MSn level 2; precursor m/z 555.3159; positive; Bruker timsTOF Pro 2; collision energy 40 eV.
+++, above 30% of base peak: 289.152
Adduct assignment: [2M+Na]+. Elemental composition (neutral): C14H22N2O3. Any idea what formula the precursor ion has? C28H44N4NaO6+. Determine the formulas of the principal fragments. 289.152 C14H22N2NaO3+. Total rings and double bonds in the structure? 5.
